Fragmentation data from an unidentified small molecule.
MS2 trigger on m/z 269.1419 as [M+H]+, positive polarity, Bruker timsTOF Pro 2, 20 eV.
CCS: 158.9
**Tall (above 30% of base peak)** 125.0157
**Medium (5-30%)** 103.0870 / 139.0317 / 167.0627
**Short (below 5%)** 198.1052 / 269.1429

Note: [M+H]+ assumed; M = 269.1419 - 1.0073 = 268.1346 Da.
Mass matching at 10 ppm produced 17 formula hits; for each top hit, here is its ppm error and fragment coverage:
C9H18F2N4O3 -0.3 ppm, 100%
C14H21ClN2O +1.4 ppm, 100%
C13H21N2O2P +2.1 ppm, 100%
C12H17FN4O2 +4.0 ppm, 100%
The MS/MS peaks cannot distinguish C14H21ClN2O from C9H18F2N4O3. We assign C14H21ClN2O (+1.4 ppm error, RDBE 5).
Major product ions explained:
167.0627 C10H12Cl+, loss of C4H10N2O
139.0317 C8H8Cl+, loss of C6H14N2O
125.0157 C7H6Cl+, loss of C7H16N2O; chlorobenzyl
103.0870 C4H11N2O+, loss of C10H11Cl
Which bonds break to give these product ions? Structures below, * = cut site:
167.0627 *C(c1ccccc1Cl)C(C)C
125.0157 *C(*)c1ccccc1Cl
103.0870 *N(C)C(=O)C(C)N
Our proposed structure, CC(N)C(=O)N(C)C(c1ccccc1Cl)C(C)C, matches the formula C14H21ClN2O.
